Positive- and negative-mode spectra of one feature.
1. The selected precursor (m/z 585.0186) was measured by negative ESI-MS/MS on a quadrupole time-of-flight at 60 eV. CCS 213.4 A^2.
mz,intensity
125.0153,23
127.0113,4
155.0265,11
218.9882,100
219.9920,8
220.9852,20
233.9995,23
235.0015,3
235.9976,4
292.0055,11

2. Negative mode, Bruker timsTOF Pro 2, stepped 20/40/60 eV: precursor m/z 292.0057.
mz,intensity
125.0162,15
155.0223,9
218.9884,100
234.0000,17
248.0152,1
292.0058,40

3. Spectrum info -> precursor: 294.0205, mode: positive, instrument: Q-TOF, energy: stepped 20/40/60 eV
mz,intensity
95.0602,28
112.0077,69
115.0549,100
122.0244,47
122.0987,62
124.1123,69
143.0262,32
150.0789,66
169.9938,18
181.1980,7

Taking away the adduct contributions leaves 293.0129 from 585.0186 as [2M-H]-, 293.0130 from 292.0057 as [M-H]-, 293.0132 from 294.0205 as [M+H]+.
{"formula": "C10H12ClNO5S", "fragments": "from the [M-H]- precursor, 234.0000 C8H9ClNO3S-, 218.9884 C8H8ClO3S-, 125.0162 C7H6Cl-", "name": "2-(5-chloro-4-methoxy-2-methylbenzenesulfonamido)acetic acid", "smiles": "COc1cc(C)c(S(=O)(=O)NCC(=O)O)cc1Cl"}
